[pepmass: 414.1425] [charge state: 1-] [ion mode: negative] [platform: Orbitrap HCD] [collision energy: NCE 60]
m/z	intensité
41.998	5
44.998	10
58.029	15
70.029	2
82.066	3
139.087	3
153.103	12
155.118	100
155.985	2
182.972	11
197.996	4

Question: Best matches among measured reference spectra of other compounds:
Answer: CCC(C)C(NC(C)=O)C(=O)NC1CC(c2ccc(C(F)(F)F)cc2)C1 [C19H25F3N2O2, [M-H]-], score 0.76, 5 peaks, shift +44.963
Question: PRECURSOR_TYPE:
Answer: [M+HCOO]-
Question: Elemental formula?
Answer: C17H24ClN3O4
Question: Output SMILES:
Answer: COc1cc(NC(=O)N2CCCC(CNC(C)=O)C2)c(OC)cc1Cl
